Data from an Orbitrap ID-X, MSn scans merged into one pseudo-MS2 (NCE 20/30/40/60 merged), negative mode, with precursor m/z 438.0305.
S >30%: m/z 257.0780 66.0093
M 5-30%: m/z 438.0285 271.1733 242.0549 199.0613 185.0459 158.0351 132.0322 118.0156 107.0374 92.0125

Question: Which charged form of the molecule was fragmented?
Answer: [M-H]-
Question: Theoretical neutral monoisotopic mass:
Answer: 439.0392
Question: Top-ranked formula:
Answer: C18H14BrN7O2
Question: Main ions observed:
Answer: 257.0780 C11H9N6O2-, 242.0549 C10H6N6O2-, 118.0156 C4N5-
Question: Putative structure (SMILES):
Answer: COc1ccccc1Nc1nc2nonc2nc1NN=Cc1ccc(Br)cc1
